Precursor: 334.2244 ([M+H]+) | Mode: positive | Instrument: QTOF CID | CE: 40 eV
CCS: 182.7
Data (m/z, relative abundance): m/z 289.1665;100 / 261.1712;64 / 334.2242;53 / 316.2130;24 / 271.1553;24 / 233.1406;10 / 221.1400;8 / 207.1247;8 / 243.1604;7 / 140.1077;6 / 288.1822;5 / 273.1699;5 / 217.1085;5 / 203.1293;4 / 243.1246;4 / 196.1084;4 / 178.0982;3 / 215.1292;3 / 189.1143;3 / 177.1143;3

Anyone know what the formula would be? C17H27N5O2. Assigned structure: C1CCC(C(=O)NCC)CN1c1cc(N2CCCC2CO)ncn1.
